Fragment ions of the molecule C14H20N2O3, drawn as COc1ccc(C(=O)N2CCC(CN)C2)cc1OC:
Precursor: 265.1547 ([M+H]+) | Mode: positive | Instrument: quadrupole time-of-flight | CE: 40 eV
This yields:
77.040 13 C6H5+
79.055 7 C6H7+
94.042 8 C6H6O+
109.066 8 C7H9O+
122.037 12 C7H6O2+
137.060 32 C8H9O2+
165.055 100 C9H9O3+
